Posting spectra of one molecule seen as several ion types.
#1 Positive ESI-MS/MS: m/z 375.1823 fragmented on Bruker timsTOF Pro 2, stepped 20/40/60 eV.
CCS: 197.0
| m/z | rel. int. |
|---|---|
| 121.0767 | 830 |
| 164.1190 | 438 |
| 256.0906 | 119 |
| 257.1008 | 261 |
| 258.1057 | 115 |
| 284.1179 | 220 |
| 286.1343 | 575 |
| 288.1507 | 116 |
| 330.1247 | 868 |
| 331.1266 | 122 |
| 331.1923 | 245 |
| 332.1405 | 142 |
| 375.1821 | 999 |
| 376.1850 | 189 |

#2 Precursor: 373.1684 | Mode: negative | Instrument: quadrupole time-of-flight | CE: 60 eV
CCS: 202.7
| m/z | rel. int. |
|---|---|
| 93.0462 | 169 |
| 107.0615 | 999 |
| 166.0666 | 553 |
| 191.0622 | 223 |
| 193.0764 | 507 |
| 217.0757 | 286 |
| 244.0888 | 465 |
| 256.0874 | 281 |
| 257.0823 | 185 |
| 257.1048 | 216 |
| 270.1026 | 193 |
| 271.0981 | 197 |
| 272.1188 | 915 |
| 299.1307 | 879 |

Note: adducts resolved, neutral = 374.1750 from 375.1823 as [M+H]+, 374.1757 from 373.1684 as [M-H]-.
- What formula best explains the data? C22H22N4O2
- Peak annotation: from the [M+H]+ precursor, 331.1923 C21H23N4+, 330.1247 C20H16N3O2+, 286.1343 C19H16N3+, 164.1190 C9H14N3+, 121.0767 C7H9N2+
- Can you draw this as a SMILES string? CCN1CC(=Cc2cnn3c2CCC3)c2nc3ccccc3c(C(=O)O)c2C1
